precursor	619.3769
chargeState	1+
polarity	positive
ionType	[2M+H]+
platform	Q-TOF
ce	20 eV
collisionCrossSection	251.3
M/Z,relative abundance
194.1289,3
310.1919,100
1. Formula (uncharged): C19H23N3O
2. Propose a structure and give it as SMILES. Cc1n[nH]c(C)c1CC(=O)N(C1CC1)C1CCc2ccccc21
3. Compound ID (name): N-cyclopropyl-N-(2,3-dihydro-1H-inden-1-yl)-2-(3,5-dimethyl-1H-pyrazol-4-yl)acetamide
